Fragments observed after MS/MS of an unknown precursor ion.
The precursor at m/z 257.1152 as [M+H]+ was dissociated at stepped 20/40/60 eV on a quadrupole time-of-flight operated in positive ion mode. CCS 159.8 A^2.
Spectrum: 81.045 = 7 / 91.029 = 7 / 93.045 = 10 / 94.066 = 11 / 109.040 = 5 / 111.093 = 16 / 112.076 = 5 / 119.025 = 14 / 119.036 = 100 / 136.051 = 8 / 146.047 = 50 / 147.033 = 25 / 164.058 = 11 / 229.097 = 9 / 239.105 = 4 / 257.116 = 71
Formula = C12H12N6O
Smiles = N#CC1CCC(NC(=O)c2ccc3[nH]nnc3n2)C1
